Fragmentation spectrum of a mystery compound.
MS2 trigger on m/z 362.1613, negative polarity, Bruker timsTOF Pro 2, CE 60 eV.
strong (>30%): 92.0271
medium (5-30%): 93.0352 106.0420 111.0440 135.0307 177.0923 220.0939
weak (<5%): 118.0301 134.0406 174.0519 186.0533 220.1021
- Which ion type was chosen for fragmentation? [M-H]-
- Molecular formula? C19H25NO6
- SMILES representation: O=C(O)CC1(NC(=O)c2ccc(OCC3CCCO3)cc2)CCOCC1
